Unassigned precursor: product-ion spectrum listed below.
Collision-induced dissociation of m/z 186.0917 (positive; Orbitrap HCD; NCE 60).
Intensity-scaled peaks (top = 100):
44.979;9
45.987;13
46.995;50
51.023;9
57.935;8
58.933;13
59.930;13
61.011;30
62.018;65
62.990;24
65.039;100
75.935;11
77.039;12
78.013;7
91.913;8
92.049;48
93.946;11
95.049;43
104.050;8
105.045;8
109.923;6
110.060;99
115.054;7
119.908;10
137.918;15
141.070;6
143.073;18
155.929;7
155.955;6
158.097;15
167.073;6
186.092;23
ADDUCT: [M+H]+
NEUTRAL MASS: 185.0841
PRECURSOR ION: C12H12NO+
FRAGMENTS: 167.073 C12H9N+; 158.097 C11H12N+; 143.073 C10H9N+; 110.060 C6H8NO+; 92.049 C6H6N+; 77.039 C6H5+
DIAGNOSTIC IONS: 77.039 = phenyl
FORMULA: C12H11NO
RDBE: 8
NAME: Pirfenidone
SMILES: Cc1ccc(=O)n(-c2ccccc2)c1
